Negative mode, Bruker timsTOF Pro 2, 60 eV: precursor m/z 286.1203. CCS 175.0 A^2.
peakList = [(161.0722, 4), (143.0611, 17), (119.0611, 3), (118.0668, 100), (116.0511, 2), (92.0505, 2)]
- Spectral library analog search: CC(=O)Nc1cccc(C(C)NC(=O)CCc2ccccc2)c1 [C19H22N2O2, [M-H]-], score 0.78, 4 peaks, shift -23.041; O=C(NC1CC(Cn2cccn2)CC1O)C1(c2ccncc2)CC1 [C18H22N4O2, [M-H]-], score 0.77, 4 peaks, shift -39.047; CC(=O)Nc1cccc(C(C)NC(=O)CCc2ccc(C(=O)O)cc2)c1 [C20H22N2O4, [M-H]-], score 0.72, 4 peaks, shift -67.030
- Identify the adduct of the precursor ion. [M-H]-
- What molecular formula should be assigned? C15H17N3O3
- Which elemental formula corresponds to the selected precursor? C15H16N3O3-
- What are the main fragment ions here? 161.0722 C9H9N2O-, 143.0611 C9H7N2-, 119.0611 C7H7N2-, 118.0668 C8H8N-
- Product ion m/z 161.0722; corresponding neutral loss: C6H7NO2
- Total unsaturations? 9
- Identify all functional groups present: amide; imide; urea; benzene ring
- What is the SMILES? CC1CC1C(=O)Nc1ccc(C2CC(=O)NC(=O)N2)cc1
